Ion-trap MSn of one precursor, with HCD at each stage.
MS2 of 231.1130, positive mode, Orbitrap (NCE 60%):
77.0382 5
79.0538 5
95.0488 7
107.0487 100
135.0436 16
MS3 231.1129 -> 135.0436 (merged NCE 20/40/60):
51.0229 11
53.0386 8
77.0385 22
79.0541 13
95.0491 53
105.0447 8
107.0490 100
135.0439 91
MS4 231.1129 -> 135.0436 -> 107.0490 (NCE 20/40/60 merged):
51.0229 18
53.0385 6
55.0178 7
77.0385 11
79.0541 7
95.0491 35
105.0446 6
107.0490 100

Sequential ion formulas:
C13H15N2O2+ -(C5H8N2)-> C8H7O2+ -(CO)-> C7H7O+
Adduct: [M+H]+
Formula: C13H14N2O2
Smiles: Cc1cc(C)n(Cc2ccc(C(=O)O)cc2)n1
